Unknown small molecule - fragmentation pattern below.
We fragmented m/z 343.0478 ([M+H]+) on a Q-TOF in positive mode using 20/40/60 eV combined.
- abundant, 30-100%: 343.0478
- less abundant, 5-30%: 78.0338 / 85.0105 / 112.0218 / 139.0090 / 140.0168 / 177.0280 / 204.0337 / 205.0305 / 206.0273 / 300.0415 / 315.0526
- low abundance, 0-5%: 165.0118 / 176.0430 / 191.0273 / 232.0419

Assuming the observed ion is [M+H]+, M is 343.0478 - 1.0073 = 342.0405 Da.
133 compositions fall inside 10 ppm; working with C13H9F3N4O2S (+2.0 ppm; RDBE 10).
Identify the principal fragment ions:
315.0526 C12H10F3N4OS+, loss of carbon monoxide (CO)
177.0280 C6H4F3N2O+, loss of C7H6N2OS
These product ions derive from Cc1cc2c(=O)[nH]c(-c3cnc(OCC(F)(F)F)cn3)nc2s1, molecular formula C13H9F3N4O2S.
Closely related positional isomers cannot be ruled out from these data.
